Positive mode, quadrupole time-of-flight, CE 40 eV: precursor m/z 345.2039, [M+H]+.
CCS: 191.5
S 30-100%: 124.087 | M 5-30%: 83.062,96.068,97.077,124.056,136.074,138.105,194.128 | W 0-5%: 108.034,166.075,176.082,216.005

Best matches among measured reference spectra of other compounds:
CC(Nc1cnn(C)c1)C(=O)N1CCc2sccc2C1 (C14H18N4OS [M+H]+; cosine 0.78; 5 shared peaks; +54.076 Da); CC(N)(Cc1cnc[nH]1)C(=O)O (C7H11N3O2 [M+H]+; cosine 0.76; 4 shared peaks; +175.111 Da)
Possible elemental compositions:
C17H24N6O2 (+1.6 ppm), C9H29ClN10S (-5.7 ppm), C14H30F2N2O3S (+6.1 ppm), C10H29FN8S2 (+7.4 ppm), C14H28N6O2S (-8.2 ppm); 38 CHNOPSFCl formulas within 10 ppm
Q: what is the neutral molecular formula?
C17H24N6O2
Formula, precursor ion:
C17H25N6O2+
For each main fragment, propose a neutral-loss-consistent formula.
194.128 C10H16N3O+; 136.074 C8H10NO+; 124.087 C6H10N3+; 97.077 C5H9N2+; 83.062 C4H7N2+
Propose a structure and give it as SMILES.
Cc1cc(N2CCC(N3CCN(Cc4ccon4)CC3)C2=O)n(C)n1
